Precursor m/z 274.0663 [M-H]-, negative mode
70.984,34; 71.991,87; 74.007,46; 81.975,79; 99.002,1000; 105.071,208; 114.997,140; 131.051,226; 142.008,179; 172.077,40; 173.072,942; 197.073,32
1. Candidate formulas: C21H9N (+0.3 ppm), C13H13N3O2S (+2.6 ppm), C11H15FNO4P (+4.7 ppm), C14H14NO3P (+8.9 ppm); 34 CHNOPSFCl formulas within 10 ppm
2. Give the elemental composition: C13H13N3O2S
3. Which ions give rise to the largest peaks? 142.008 C4H4N3OS-; 131.051 C9H7O-; 105.071 C8H9-; 99.002 C3H3N2S-; 81.975 C3NS-
4. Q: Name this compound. 2-[2-(2-methylphenyl)acetamido]-1,3-thiazole-4-carboxamide
5. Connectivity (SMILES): Cc1ccccc1CC(=O)Nc1nc(C(N)=O)cs1
6. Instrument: Bruker timsTOF Pro 2
7. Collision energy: 40 eV
